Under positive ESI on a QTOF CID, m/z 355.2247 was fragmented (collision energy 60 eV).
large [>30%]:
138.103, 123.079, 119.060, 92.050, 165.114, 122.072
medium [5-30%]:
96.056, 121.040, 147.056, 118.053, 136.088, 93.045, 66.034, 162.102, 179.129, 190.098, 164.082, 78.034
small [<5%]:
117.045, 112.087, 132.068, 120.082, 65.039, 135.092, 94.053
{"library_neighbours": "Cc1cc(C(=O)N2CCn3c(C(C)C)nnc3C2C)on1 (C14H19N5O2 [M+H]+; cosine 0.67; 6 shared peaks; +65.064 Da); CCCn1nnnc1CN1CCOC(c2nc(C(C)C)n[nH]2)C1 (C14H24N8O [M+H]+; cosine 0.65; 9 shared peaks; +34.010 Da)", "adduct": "[M+H]+", "neutral_mass": "354.2168", "formula": "C19H26N6O", "precursor_ion": "C19H27N6O+", "fragments": "165.114 C8H13N4+, 147.056 C8H7N2O+, 138.103 C7H12N3+, 122.072 C6H8N3+, 121.040 C6H5N2O+, 119.060 C7H7N2+, 118.053 C7H6N2+, 96.056 C4H6N3+", "rdbe": "10", "smiles": "CC(C)c1nnc2n1CCN(C(=O)c1ccnc(NC3CCC3)c1)C2C"}
